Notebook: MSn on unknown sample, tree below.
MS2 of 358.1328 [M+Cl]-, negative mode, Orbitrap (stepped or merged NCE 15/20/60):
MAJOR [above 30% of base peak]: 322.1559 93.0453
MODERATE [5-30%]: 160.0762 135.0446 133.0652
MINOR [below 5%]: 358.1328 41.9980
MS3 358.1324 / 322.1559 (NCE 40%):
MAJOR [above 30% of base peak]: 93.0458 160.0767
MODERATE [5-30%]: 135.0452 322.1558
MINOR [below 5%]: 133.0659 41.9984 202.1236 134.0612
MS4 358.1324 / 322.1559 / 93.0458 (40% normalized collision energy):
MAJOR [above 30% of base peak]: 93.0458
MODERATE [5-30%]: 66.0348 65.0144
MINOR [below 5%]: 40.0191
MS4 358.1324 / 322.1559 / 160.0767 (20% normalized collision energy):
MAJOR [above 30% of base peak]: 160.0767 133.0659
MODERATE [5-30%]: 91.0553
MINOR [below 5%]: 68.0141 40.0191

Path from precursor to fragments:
C19H21ClN3O2-, minus ClH gives C19H20N3O2-, minus C14H15NO2 gives C5H5N2-
C19H21ClN3O2-, minus ClH gives C19H20N3O2-, minus C9H10N2O gives C10H10NO-
- Determine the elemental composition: C19H21N3O2
- Best-matching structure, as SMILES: Cc1ccc(C(=O)N2CCCC(C(=O)Nc3ccncc3)C2)cc1
